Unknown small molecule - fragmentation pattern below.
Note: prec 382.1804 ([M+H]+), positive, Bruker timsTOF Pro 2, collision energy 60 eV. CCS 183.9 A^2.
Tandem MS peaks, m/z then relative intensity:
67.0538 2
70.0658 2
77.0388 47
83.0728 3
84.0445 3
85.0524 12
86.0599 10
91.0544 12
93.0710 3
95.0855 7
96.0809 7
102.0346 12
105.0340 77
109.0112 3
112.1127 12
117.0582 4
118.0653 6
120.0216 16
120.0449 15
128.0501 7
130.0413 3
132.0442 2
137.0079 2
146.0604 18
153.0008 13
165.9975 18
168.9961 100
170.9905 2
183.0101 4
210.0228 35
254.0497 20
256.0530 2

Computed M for [M+H]+: 382.1804 - 1.0073 = 381.1731
Candidates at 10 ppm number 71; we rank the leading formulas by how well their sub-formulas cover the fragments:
C18H27N3O4S +2.4 ppm, 99%
C17H25FN5O2P +0.4 ppm, 98%
C18H25ClFN5O -0.1 ppm, 95%
C16H21F2N7O2 +1.7 ppm, 95%
C13H22F3N7O3 -1.3 ppm, 94%
Tied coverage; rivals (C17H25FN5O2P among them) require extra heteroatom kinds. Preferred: C18H27N3O4S, +2.4 ppm, RDBE 7.
Fragment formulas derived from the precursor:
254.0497 C11H12NO4S+, loss of C7H16N2
210.0228 C9H8NO3S+, loss of C9H20N2O
168.9961 C7H5O3S+, loss of C11H23N3O
165.9975 C7H4NO2S+, loss of C11H24N2O2
146.0604 C9H8NO+, loss of C9H20N2O3S
105.0340 C7H5O+, loss of C11H23N3O3S; benzoyl
77.0388 C6H5+, loss of C12H23N3O4S; phenyl
Verdict: CC1(C)CN(S(=O)(=O)c2ccccc2C(=O)N2CCOCC2)CCC1N (formula C18H27N3O4S).
Can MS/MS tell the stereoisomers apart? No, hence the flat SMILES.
